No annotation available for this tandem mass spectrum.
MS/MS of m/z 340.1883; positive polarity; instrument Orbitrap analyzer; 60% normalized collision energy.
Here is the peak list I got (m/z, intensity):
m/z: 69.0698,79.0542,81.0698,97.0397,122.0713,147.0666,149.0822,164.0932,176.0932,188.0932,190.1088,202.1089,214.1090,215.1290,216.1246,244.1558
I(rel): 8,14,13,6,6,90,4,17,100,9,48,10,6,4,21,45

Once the [M+H]+ adduct is accounted for, M = 340.1883 - 1.0073 = 339.1810 Da.
Candidates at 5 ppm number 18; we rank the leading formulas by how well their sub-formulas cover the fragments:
C17H21N7O +0.8 ppm, 100%
C14H22FN7O2 -2.6 ppm, 98%
C15H26N5O2P -4.1 ppm, 98%
The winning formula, C17H21N7O, shows a +0.8 ppm deviation and RDBE 11.
Proposed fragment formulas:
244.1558 C13H18N5+, loss of C4H4N2O
216.1246 C11H14N5+, loss of C6H8N2O
202.1089 C10H12N5+, loss of C7H10N2O
190.1088 C9H12N5+, loss of C8H10N2O
176.0932 C8H10N5+, loss of C9H12N2O
164.0932 C7H10N5+, loss of C10H12N2O
147.0666 C7H7N4+, loss of C10H15N3O
81.0698 C6H9+, loss of C11H13N7O
79.0542 C6H7+, loss of C11H15N7O
Output: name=3-[(1-{1,6-dimethyl-1H-pyrazolo[3,4-d]pyrimidin-4-yl}piperidin-4-yl)methyl]-3,4-dihydropyrimidin-4-one; formula=C17H21N7O; smiles=Cc1nc(N2CCC(Cn3cnccc3=O)CC2)c2cnn(C)c2n1
